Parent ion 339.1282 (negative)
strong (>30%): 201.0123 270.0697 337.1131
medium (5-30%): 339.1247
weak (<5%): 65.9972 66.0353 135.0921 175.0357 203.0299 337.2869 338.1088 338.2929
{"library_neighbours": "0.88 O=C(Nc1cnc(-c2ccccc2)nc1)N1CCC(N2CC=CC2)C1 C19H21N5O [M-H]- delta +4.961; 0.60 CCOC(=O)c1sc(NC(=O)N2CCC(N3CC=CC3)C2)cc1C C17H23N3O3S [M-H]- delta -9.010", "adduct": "[M-H]-", "formula": "C18H20N4OS", "fragments": "270.0697 C14H12N3OS-; 203.0299 C10H7N2OS-; 201.0123 C10H5N2OS-; 66.0353 C4H4N-; 65.9972 C3NO-", "smiles": "O=C(Nc1cc(-c2ccccc2)ns1)N1CCC(N2CC=CC2)C1", "instrument": "Bruker timsTOF Pro 2", "collision_energy": "40 eV", "ccs": "268.3"}
